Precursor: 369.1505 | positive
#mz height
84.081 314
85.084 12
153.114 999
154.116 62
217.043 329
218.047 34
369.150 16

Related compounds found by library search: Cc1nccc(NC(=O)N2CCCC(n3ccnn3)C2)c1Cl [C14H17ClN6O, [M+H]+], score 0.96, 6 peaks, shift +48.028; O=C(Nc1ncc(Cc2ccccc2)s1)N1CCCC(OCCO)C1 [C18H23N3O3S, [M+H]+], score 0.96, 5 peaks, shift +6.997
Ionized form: [M+H]+
Formula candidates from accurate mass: C23H17FN4 (-1.4 ppm), C18H20N6OS (+3.5 ppm), C10H24N8O3S2 (+5.3 ppm), C20H20F4O2 (+8.9 ppm), C11H25N6O4PS (+9.9 ppm); 94 CHNOPSFCl formulas within 10 ppm
What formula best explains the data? C18H20N6OS
Which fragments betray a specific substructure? 84.081 = tetrahydropyridinium (piperidine type)
Top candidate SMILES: Cc1ccccc1-c1cnc(NC(=O)N2CCCC(n3ccnn3)C2)s1
MS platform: Bruker timsTOF Pro 2
Collision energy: 20 eV
CCS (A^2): 188.5
